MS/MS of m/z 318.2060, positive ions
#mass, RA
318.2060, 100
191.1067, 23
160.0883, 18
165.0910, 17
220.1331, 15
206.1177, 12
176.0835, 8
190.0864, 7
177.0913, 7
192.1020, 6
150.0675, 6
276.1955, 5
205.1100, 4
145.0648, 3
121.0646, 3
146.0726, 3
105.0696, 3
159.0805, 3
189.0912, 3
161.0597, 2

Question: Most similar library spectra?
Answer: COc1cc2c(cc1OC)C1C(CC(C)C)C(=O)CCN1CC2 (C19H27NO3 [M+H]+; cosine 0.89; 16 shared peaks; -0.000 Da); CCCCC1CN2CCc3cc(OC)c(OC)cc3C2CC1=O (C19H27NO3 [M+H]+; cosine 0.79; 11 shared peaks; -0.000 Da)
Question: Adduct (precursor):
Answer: [M+H]+
Question: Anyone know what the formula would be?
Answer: C19H27NO3
Question: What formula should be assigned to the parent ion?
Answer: C19H28NO3+
Question: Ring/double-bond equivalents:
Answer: 7
Question: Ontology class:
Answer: Organoheterocyclic compounds / Tetrahydroisoquinolines
Question: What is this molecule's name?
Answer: Tetrabenazine
Question: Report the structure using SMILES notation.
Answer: c12cc(OC)c(OC)cc1CCN1CC(CC(C)C)C(=O)CC21
Question: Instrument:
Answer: Orbitrap ID-X
Question: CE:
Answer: stepped or merged NCE 20/45/60
